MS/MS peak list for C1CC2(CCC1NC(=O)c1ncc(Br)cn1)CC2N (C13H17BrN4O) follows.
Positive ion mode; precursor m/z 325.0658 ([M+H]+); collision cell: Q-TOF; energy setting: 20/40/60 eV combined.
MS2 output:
m/e|Abundance
77.039|5
79.055|11
81.071|3
91.055|11
95.086|3
96.081|7
105.070|3
107.086|25
124.113|100
156.940|46
184.935|20
201.962|33
280.045|12
308.040|9
325.066|32
